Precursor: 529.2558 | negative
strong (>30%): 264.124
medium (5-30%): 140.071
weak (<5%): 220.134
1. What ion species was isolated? [2M-H]-
2. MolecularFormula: C14H19NO4
3. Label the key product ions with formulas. 264.124 C14H18NO4-, 140.071 C7H10NO2-
4. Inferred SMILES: O=C(O)C1CC2CCC1N2C(=O)C1CC2CCC1O2
5. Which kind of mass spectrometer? Bruker timsTOF Pro 2
6. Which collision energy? 40 eV
7. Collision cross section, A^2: 226.3
